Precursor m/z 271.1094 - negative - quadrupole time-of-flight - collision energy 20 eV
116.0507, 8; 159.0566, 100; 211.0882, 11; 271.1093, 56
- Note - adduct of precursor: [M-H]-
- Candidate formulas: C15H16N2O3 (+2.1 ppm), C12H23ClF2S (-3.8 ppm), C9H18F2N2O5 (-6.3 ppm), C11H22ClFO4 (-8.8 ppm), C10H22F2N2S2 (-9.4 ppm); 27 CHNOPSFCl formulas within 10 ppm
- Give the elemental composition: C15H16N2O3
- Which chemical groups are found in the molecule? carboxylic acid, amide, nitrile, benzene ring
- SMILES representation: N#CCc1ccc(C(=O)NC(CC(=O)O)C2CC2)cc1
